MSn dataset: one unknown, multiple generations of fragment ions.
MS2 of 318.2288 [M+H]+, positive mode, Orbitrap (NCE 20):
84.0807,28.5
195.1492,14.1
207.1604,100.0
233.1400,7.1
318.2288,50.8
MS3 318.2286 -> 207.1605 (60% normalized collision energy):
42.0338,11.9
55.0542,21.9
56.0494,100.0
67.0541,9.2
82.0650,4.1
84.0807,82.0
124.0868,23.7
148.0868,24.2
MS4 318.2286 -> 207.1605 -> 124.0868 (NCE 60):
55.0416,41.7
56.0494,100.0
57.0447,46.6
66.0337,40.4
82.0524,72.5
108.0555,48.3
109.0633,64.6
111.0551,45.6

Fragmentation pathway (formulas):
C17H28N5O+ -(C6H9NO)-> C11H19N4+ -(C5H9N)-> C6H10N3+
{"formula": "C17H27N5O", "smiles": "Cc1cnc(N(C)C2CCCN(C(=O)NC3CCCC3)C2)nc1"}
